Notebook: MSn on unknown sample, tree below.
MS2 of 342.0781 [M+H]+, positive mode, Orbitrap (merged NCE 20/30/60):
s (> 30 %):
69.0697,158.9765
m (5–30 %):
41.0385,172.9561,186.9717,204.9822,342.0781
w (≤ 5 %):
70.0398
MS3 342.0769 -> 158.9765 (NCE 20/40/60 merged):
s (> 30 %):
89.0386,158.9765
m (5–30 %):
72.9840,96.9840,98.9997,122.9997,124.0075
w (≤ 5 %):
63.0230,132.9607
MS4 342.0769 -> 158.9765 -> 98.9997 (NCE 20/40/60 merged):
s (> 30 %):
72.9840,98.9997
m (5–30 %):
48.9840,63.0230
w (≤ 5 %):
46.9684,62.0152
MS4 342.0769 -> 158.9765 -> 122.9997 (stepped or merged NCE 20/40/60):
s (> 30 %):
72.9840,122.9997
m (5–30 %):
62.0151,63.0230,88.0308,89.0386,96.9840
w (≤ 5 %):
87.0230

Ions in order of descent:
C15H18Cl2N3O2+ -(C8H13N3O2)-> C7H5Cl2+ -(C2HCl)-> C5H4Cl+
C15H18Cl2N3O2+ -(C8H13N3O2)-> C7H5Cl2+ -(ClH)-> C7H4Cl+
formula: C15H17Cl2N3O2
name: Propiconazole
smiles: Clc1cc(Cl)ccc1C1(Cn2cncn2)OCC(CCC)O1
